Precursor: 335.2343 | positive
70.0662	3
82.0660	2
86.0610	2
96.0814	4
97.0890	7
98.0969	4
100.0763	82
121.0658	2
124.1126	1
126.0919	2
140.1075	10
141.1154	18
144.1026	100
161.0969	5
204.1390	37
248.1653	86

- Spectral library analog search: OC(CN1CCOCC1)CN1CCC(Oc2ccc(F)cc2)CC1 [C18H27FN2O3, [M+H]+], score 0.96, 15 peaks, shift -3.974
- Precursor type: [M+H]+
- Enter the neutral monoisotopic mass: 334.2256
- Formula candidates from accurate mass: C18H35ClO3 (-1.3 ppm), C19H30N2O3 (+4.1 ppm), C13H31N6O2P (+7.2 ppm); 16 CHNOPSFCl formulas within 10 ppm
- Formula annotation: C19H30N2O3
- What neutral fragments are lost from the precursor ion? C4H9NO (morpholine) to 248.1653
- Substructure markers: 100.0763 = methylene-morpholinium
- Compound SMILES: Cc1ccc(OC2CCN(CC(O)CN3CCOCC3)CC2)cc1
- Name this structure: 1-[4-(4-methylphenoxy)piperidin-1-yl]-3-(morpholin-4-yl)propan-2-ol
- Which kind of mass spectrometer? Bruker timsTOF Pro 2
- Collision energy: 40 eV
- CCS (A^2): 185.9
